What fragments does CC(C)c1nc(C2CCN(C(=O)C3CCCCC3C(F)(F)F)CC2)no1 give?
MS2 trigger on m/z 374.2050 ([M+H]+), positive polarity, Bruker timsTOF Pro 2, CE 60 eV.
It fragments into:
67.055, 7 [C5H7+]; 82.066, 24 [C5H8N+]; 85.045, 9 [C5H6F+]; 91.055, 29; 95.030, 7; 103.036, 11 [C5H5F2+]; 109.046, 57; 109.077, 19; 111.061, 100; 126.104, 65 [C6H12N3+]; 131.068, 62 [C7H9F2+]; 196.145, 7 [C10H18N3O+]
